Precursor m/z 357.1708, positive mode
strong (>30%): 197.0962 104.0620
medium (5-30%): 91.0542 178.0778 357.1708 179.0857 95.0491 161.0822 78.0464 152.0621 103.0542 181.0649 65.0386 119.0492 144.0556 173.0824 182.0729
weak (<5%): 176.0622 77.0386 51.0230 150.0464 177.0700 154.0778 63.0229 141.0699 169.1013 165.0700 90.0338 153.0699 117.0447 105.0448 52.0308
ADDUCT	[M+H]+
FORMULA	C22H20N4O
GROUPS	aniline nitrogen, benzene ring, pyrimidine
SMILES	Nc1ccc2ncnc(NCCc3ccc(Oc4ccccc4)cc3)c2c1
INSTRUMENT	Orbitrap ID-X, MSn scans merged into one pseudo-MS2
COLLISION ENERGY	NCE 20/40/45/60 merged
